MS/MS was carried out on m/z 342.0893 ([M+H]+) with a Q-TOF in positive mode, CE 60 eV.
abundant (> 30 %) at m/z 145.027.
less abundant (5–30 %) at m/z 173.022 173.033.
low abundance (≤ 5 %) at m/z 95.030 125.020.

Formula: C15H14F3N3OS
Smiles: C(F)(F)(F)c1cccc(C(=O)N2CCN(c3nccs3)CC2)c1
Name: 1-(1,3-thiazol-2-yl)-4-[3-(trifluoromethyl)benzoyl]piperazine
